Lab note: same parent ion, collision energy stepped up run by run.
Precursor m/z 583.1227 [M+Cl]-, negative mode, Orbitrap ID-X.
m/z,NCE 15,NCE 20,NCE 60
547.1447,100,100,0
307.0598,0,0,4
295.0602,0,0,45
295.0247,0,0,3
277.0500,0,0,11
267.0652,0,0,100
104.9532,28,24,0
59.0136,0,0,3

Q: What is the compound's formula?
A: C26H28O13
Q: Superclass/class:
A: Phenylpropanoids and polyketides > Isoflavonoids
Q: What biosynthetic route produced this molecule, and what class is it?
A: Shikimates and Phenylpropanoids; Isoflavonoids
Q: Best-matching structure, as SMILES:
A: O=c1c(-c2ccc(O)cc2)coc2c(C3OC(COC4OCC(O)C(O)C4O)C(O)C(O)C3O)c(O)ccc12
Q: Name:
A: Puerarin 6''-O-xyloside
